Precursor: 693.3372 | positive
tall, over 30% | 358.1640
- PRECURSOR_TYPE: [2M+Na]+
- Which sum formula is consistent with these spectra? C19H21N5O
- Instrument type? Bruker timsTOF Pro 2
- Collision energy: stepped 20/40/60 eV
- Collision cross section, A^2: 276.1
